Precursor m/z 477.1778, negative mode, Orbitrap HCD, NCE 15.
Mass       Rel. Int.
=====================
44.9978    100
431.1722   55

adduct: [M+HCOO]-
formula: C24H24N4O4
fragments: 431.1722 C24H23N4O4-; 44.9978 CHO2-
smiles: CC(C)Cc1nnc(-c2cc3ccccc3n2CC(=O)NCc2ccc3c(c2)OCO3)o1
